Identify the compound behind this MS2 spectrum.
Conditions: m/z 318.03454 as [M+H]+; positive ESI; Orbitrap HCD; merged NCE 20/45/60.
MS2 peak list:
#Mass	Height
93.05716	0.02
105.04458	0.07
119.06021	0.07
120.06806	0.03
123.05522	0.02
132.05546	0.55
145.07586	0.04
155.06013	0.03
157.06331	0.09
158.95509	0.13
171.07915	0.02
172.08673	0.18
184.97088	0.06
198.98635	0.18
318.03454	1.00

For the [M+H]+ case the neutral comes to 318.03454 - 1.0073 = 317.0273 Da.
Elemental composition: C13H12BrN5, -1.1 ppm, RDBE 10.
Peak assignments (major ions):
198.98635 C7H8BrN2+, loss of C6H5N3
172.08673 C10H10N3+, loss of C3H3BrN2
158.95509 C4H4BrN2+, loss of C9H9N3
157.06331 C9H7N3+, loss of C4H6BrN2
132.05546 C7H6N3+, loss of C6H7BrN2
119.06021 C7H7N2+, loss of C6H6BrN3
105.04458 C6H5N2+, loss of C7H8BrN3
Pieces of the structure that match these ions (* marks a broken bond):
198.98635 *CC(C*)Cn1cc(Br)cn1
172.08673 *CC1CN(c2ccnc(C#N)c2)C1
158.95509 *Cn1cc(Br)cn1
157.06331 *C1CN(c2ccnc(C#N)c2)C1
Best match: N#Cc1cc(N2CC(Cn3cc(Br)cn3)C2)ccn1 [C13H12BrN5]
